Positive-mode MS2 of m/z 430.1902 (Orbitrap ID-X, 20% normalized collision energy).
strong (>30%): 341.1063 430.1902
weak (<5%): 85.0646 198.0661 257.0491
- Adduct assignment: [M+H]+
- neutral_monoisotopic_mass: 429.1835
- Which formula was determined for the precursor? C21H28N5O3S+
- What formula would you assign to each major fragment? 341.1063 C17H17N4O2S+, 85.0646 C5H9O+
- m/z 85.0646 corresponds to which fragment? C5H9O+
- The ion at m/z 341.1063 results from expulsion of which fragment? C4H11NO
- Best-fit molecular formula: C21H27N5O3S
- Rings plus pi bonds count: 11
- Functional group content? amide, methoxy, thioether, benzene ring, indole
- Compound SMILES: COCCCNC(=O)CSc1nnc(-c2c[nH]c3ccccc23)n1CC1CCCO1
